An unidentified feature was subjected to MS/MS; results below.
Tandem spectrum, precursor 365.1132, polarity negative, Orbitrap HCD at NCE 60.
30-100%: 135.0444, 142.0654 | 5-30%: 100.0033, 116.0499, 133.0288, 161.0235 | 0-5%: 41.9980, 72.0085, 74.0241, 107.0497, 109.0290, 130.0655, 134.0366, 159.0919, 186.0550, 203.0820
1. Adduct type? [M-H]-
2. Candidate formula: C20H18N2O5
3. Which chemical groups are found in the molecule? carboxylic acid; amide; phenol; benzene ring; indole
4. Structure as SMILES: O=C(C=Cc1ccc(O)c(O)c1)NC(Cc1c[nH]c2ccccc12)C(=O)O
5. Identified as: N-Caffeoyltryptophan
6. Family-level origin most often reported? Rubiaceae
